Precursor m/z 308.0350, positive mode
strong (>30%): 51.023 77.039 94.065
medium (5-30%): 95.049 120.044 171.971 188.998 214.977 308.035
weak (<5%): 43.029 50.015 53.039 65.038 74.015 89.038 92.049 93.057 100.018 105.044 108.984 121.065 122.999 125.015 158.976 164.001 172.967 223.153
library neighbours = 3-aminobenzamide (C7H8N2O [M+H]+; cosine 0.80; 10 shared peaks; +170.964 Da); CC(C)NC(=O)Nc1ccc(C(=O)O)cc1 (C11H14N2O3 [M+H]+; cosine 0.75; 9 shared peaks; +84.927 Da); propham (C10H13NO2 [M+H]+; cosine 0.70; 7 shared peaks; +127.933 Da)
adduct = [M+H]+
neutral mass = 307.0279
candidate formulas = C14H11Cl2N3O (-0.6 ppm), C9H7F6NO4 (-0.7 ppm), C7H10ClF4N5S (-1.4 ppm), C11H12Cl2FN3O2 (-4.4 ppm), C7H8Cl2FN9 (+4.4 ppm); 35 CHNOPSFCl formulas within 5 ppm
formula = C14H11Cl2N3O
fragments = 214.977 C8H5Cl2N2O+, 188.998 C7H7Cl2N2+, 171.971 C7H4Cl2N+, 94.065 C6H8N+, 77.039 C6H5+
smiles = O=C(NN=Cc1cccc(Cl)c1Cl)Nc1ccccc1
instrument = Orbitrap ID-X, MSn scans merged into one pseudo-MS2
collision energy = merged NCE 20/30/40/60
